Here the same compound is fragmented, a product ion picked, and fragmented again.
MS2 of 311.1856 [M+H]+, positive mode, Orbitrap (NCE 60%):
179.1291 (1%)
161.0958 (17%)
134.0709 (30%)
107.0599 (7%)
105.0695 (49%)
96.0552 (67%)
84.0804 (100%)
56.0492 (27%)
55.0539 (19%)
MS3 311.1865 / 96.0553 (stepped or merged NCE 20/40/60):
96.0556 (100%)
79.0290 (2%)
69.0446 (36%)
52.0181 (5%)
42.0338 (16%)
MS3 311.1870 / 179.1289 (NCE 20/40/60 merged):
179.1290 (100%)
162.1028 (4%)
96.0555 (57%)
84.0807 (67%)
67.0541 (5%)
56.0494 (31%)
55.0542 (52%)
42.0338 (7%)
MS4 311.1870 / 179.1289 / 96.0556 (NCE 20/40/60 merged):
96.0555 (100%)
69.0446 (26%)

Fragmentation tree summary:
C18H23N4O+, minus C14H17NO gives C4H6N3+
C18H23N4O+, minus C9H8O gives C9H15N4+, minus C5H9N gives C4H6N3+
Q: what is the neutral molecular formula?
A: C18H22N4O
Q: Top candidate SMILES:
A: O=C(CCc1ccccc1)N1CCC(Nc2ccncn2)CC1
